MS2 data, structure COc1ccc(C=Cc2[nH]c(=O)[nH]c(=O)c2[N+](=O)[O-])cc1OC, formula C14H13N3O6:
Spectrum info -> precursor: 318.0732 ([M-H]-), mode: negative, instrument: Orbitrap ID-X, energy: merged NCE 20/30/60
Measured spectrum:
high, over 30%: 41.9981 [CNO-]; 318.0717 [C14H12N3O6-]. low, up to 5%: 109.0038 [C4HN2O2-]; 124.9990 [C4HN2O3-]; 136.0162.
